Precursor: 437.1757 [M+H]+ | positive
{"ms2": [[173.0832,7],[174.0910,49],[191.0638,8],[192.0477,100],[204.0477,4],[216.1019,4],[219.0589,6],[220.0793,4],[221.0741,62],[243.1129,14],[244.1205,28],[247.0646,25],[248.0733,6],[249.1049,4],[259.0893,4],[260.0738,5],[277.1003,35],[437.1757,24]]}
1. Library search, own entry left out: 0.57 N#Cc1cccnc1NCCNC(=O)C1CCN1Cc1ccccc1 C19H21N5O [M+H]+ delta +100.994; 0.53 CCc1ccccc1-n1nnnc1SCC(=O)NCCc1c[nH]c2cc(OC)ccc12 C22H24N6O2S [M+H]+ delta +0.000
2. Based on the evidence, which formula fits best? C22H24N6O2S
3. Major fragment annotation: 277.1003 C14H17N2O2S+; 260.0738 C14H14NO2S+; 249.1049 C13H17N2OS+; 248.0733 C13H14NO2S+; 247.0646 C11H11N4OS+; 243.1129 C14H15N2O2+; 216.1019 C13H14NO2+; 174.0910 C11H12NO+
4. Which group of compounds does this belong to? Tetrazoles
5. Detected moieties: amide; methoxy; thioether; benzene ring; indole
6. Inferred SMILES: c1c(OC)ccc2c(CCNC(=O)C(C)Sc3nnnn3-c3cccc(C)c3)c[nH]c12
7. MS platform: Orbitrap ID-X
8. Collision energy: 15% (normalized)
